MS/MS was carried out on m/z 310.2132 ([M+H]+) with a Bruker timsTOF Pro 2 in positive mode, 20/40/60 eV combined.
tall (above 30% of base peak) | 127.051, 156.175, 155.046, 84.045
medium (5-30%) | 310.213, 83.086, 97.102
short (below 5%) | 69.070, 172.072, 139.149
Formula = C16H27N3O3
Smiles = CCCC1(CCC)CCCN1C(=O)CN1CCC(=O)NC1=O
